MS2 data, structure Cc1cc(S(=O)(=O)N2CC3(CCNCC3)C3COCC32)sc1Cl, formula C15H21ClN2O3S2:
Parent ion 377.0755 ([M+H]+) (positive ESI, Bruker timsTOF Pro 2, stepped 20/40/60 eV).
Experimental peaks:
82.066 | 3% = C5H8N+; 87.001 | 3%; 94.066 | 4% = C6H8N+; 95.073 | 2% = C6H9N+; 96.082 | 4% = C6H10N+; 108.081 | 5% = C7H10N+; 118.972 | 6% = C4H4ClS+; 122.097 | 4% = C8H12N+; 124.113 | 2% = C8H14N+; 130.972 | 2% = C5H4ClS+; 146.967 | 5%; 151.124 | 16% = C9H15N2+; 181.134 | 3% = C10H17N2O+; 194.934 | 9% = C5H4ClO2S2+; 245.096 | 4% = C10H17N2O3S+; 377.077 | 100% = C15H22ClN2O3S2+
Collision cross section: 192.6
